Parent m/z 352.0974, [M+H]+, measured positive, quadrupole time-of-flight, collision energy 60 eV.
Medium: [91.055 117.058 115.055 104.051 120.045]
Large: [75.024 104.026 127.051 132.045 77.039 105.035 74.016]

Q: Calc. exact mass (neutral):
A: 351.0889
Q: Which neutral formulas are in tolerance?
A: C12H24ClF2NO2S2 (-1.1 ppm), C15H17N3O5S (+3.5 ppm), C11H21F3NO4PS (+5.8 ppm); 100 CHNOPSFCl formulas within 10 ppm
Q: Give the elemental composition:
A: C15H17N3O5S
Q: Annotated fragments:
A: 132.045 C8H6NO+, 127.051 C5H7N2O2+, 105.035 C7H5O+, 77.039 C6H5+, 75.024 C6H3+
Q: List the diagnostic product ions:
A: 105.035 = benzoyl, 77.039 = phenyl
Q: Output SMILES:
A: CN1C(=O)CC(NS(=O)(=O)c2cccc(C(=O)NC3CC3)c2)C1=O
